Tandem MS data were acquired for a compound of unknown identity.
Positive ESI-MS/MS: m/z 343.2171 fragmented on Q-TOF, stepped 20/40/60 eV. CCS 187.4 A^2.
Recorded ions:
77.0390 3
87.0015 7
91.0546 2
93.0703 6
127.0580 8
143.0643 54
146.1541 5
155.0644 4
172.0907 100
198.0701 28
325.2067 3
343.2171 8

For [M+H]+ the neutral molecule weighs 343.2171 - 1.0073 = 342.2098.
Formula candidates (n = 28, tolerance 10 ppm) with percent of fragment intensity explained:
C16H30N4O2S +2.6 ppm, 100%
C9H27FN10OS +7.1 ppm, 79%
C11H28F2N8S -8.0 ppm, 77%
Best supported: C16H30N4O2S, mass error +2.6 ppm, RDBE 4.
Interpretation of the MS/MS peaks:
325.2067 C16H29N4OS+, loss of water (H2O)
198.0701 C8H12N3OS+, loss of C8H19NO
172.0907 C7H14N3S+, loss of C9H17NO2
155.0644 C7H11N2S+, loss of C9H20N2O2
146.1541 C8H20NO+, loss of C8H11N3OS
143.0643 C6H11N2S+, loss of C10H20N2O2
93.0703 C7H9+, loss of C9H22N4O2S
87.0015 C2H3N2S+, loss of C14H28N2O2
Which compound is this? 1-[(5-tert-butyl-1,3,4-thiadiazol-2-yl)methyl]-3-(3-hydroxy-2,2,4-trimethylpentyl)urea, C16H30N4O2S, SMILES CC(C)C(O)C(C)(C)CNC(=O)NCc1nnc(C(C)(C)C)s1.
